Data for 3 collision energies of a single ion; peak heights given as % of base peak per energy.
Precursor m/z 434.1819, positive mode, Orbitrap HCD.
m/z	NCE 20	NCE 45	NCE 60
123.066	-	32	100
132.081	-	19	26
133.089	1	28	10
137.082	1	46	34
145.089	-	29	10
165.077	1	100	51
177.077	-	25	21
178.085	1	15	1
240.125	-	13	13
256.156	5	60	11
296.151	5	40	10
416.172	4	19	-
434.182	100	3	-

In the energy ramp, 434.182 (C23H24N5O4+) starts as the base peak and 123.066 (C5H7N4+) ends as it.
- Determine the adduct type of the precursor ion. [M+H]+
- Give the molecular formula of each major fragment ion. 416.172 C23H22N5O3+; 296.151 C16H18N5O+; 256.156 C14H18N5+; 240.125 C13H14N5+; 177.077 C8H9N4O+; 165.077 C7H9N4O+; 145.089 C10H11N+; 137.082 C6H9N4+
- What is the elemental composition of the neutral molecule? C23H23N5O4
- What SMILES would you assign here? O=C(COc1ccc2c(c1)OCO2)Nc1cc(N2CCN(c3ccccc3)CC2)ncn1
